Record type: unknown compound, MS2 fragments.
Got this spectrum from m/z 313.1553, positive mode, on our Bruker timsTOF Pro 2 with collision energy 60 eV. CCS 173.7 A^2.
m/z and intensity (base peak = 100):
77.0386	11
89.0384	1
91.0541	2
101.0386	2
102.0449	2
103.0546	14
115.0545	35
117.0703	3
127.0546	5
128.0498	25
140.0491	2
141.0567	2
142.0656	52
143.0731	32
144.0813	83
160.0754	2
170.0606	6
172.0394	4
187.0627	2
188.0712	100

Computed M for [M+H]+: 313.1553 - 1.0073 = 312.1480
A 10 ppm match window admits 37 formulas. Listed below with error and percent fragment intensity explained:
C18H20N2O3 +2.0 ppm, 97%
C8H18F2N8O3 +3.3 ppm, 90%
C12H21N6O2P +5.3 ppm, 95%
C11H17FN8O2 +7.0 ppm, 95%
Fragment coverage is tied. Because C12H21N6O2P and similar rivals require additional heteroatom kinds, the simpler C18H20N2O3 is chosen (+2.0 ppm; RDBE 10).
Assign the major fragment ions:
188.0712 C11H10NO2+, loss of C7H11NO
170.0606 C11H8NO+, loss of C7H13NO2
144.0813 C10H10N+, loss of C8H11NO3
143.0731 C10H9N+, loss of C8H12NO3
142.0656 C10H8N+, loss of C8H13NO3
128.0498 C9H6N+, loss of C9H15NO3
77.0386 C6H5+, loss of C12H16N2O3; phenyl
Substructure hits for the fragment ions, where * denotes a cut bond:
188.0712 *OC(=O)c1ccc2nc(C)ccc2c1
170.0606 *C(=O)c1ccc2nc(C)ccc2c1
144.0813 *c1ccc2nc(C)ccc2c1
143.0731 *c1ccc2nc(C)ccc2c1
Hence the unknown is CCN1CC(COC(=O)c2ccc3nc(C)ccc3c2)CC1=O, corresponding to C18H20N2O3.
